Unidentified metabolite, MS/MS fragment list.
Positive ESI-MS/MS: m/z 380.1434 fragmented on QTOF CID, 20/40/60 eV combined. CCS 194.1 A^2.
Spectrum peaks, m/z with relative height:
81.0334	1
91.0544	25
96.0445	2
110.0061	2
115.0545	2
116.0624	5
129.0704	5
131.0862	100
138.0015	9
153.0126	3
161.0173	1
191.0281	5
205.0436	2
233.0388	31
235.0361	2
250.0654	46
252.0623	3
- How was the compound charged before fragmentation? [M+H]+
- Give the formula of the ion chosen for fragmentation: C21H22N3O2S+
- Assign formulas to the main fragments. 191.0281 C9H7N2OS+, 138.0015 C6H4NOS+, 131.0862 C10H11+, 129.0704 C10H9+, 91.0544 C7H7+
- Marker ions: 91.0544 = benzyl/tropylium
- Composition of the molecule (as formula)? C21H21N3O2S
- Enter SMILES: Cc1cc(CSc2ncccc2C(=O)NC2CCCc3ccccc32)no1
